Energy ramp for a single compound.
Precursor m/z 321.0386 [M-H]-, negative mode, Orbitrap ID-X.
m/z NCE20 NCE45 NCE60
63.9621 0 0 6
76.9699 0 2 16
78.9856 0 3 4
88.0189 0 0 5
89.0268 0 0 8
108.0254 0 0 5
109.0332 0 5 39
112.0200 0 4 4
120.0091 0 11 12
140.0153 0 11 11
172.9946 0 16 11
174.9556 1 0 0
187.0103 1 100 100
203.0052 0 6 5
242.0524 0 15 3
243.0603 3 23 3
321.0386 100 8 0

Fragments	243.0603 C10H12FN2O2S-, 242.0524 C10H11FN2O2S-, 76.9699 CHO2S-
Formula	C11H15FN2O4S2
Smiles	CS(=O)(=O)Nc1ccc(S(=O)(=O)N2CCCC2)c(F)c1
